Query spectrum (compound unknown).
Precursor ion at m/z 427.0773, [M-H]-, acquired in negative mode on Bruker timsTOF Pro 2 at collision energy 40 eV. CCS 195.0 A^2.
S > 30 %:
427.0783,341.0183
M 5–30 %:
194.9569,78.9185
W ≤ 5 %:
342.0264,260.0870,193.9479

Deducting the [M-H]- adduct from the precursor gives 427.0773 + 1.0073 = 428.0846 Da.
Allowing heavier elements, C20H21BrN4O2 fits at -0.5 ppm (RDBE 12).
Observed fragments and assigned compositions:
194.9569 C7H4BrN2-, loss of C13H16N2O2
78.9185 Br-, loss of C20H20N4O2; bromide
Bond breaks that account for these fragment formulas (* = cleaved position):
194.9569 *c1cc(Br)cc2[nH]cnc12
Note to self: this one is O=C(NCc1cccc(CN2CCOCC2)c1)c1cc(Br)cc2[nH]cnc12, C20H21BrN4O2.
